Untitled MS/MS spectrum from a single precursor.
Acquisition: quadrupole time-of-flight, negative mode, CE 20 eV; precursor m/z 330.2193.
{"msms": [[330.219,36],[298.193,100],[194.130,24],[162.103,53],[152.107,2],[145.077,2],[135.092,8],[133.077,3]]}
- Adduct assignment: [M-H]-
- exact_mass_neutral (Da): 331.2260
- Precursor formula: C19H28N3O2-
- Interpreted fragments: 298.193 C18H24N3O-, 194.130 C10H16N3O-, 162.103 C9H12N3-, 135.092 C8H11N2-
- What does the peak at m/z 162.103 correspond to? C9H12N3-
- Neutral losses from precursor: CH4O (methanol) to 298.193
- Identify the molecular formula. C19H29N3O2
- What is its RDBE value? 7
- What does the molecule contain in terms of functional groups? amide; methoxy; pyrrolidine; imidazole
- Report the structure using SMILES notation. COC1CC(c2nc(C)c(C)[nH]2)N(C(=O)C=C2CCC(C)CC2)C1
